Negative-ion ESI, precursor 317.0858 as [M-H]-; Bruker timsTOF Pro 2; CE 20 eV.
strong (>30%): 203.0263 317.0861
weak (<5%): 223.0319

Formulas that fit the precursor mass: C15H12F2N4O2 (+0.8 ppm), C9H22N2O6S2 (+3.6 ppm), C7H20Cl2N8S (+6.9 ppm), C16H21Cl2FO (-7.1 ppm); 69 CHNOPSFCl formulas within 10 ppm. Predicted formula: C15H12F2N4O2. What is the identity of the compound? 2-(1H-pyrazol-4-yl)ethyl 3-(2,6-difluorophenyl)-1H-pyrazole-4-carboxylate. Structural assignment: O=C(OCCc1cn[nH]c1)c1c[nH]nc1-c1c(F)cccc1F.
